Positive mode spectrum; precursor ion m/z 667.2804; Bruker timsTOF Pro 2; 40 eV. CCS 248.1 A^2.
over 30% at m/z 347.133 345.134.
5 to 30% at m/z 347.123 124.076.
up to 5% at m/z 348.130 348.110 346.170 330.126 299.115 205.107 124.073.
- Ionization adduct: [2M+Na]+
- Write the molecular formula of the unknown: C17H23ClN2O2
- Groups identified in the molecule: alcohol, urea, benzene ring, pyrrolidine, aryl chloride
- Common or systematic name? (2R)-N-[3-(3-chlorophenyl)cyclopentyl]-2-(hydroxymethyl)pyrrolidine-1-carboxamide
- Connectivity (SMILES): O=C(NC1CCC(c2cccc(Cl)c2)C1)N1CCCC1CO
